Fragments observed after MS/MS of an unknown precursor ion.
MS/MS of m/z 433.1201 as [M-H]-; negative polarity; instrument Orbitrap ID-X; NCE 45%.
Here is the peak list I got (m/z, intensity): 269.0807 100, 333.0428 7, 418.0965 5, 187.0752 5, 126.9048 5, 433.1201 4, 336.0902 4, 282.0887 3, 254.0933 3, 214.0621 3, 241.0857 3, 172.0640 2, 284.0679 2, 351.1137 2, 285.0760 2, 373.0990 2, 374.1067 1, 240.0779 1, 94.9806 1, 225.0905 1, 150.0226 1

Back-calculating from [M-H]-, 433.1201 + 1.0073 yields a neutral mass of 434.1274 Da.
We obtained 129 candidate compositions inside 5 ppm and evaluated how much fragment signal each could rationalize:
C20H24ClN4O3P -0.2 ppm, 93%
C18H20FN6O4P +1.4 ppm, 93%
C19H22N4O6S +3.2 ppm, 97%
Highest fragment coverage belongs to C19H22N4O6S, which deviates by +3.2 ppm and has RDBE 11.
How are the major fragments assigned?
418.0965 C18H18N4O6S-, loss of a methyl radical (CH3)
282.0887 C15H12N3O3-, loss of C4H9NO3S
254.0933 C14H12N3O2-, loss of C5H9NO4S
Fragment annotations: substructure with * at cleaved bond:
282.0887 *c1cc(-c2c(C)nn3c2NC(=O)CCC3=O)ccc1OC
254.0933 *c1ccc(-c2c(C)nn3c2NC(=O)CCC3=O)cc1*
The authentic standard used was 3-[4-METHOXY-3-(MORPHOLINE-4-SULFONYL)PHENYL]-2-METHYL-4H,5H,6H,7H,8H-PYRAZOLO[1,5-A][1,3]DIAZEPINE-5,8-DIONE, C19H22N4O6S, SMILES COc1ccc(-c2c(C)nn3c2NC(=O)CCC3=O)cc1S(=O)(=O)N1CCOCC1.
